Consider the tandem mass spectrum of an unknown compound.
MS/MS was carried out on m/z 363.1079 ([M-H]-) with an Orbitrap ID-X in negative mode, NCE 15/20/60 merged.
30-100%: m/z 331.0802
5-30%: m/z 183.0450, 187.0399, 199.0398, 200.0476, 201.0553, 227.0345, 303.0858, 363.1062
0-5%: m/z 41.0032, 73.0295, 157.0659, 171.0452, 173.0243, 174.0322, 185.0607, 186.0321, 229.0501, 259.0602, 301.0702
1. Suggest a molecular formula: C18H20O8
2. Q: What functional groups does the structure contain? ester; ketone; phenol; alcohol; methoxy; benzene ring
3. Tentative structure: COC(=O)CC1CC2(C(=O)c3c(O)cccc3C2(O)C(=O)OC)C(C)O1
